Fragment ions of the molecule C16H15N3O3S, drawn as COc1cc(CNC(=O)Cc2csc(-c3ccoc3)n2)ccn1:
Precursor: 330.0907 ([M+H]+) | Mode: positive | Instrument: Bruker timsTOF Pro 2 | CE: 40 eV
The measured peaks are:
- minor, ≤ 5 %: 165.0667
- intermediate, 5–30 %: 70.9955,94.0655,110.0600,122.0598,139.0874,192.0131
- dominant, > 30 %: 164.0172
CCS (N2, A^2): 181.0
